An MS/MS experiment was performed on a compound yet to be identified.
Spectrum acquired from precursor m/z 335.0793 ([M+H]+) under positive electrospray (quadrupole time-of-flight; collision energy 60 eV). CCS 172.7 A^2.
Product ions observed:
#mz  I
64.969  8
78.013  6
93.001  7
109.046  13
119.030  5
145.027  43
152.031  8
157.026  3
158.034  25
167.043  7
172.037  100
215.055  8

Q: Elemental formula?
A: C12H13F3N4O2S
Q: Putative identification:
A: 2-[2-(ethanesulfonyl)ethyl]-5-[3-(trifluoromethyl)phenyl]-2H-1,2,3,4-tetrazole
Q: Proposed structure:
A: CCS(=O)(=O)CCn1nnc(-c2cccc(C(F)(F)F)c2)n1
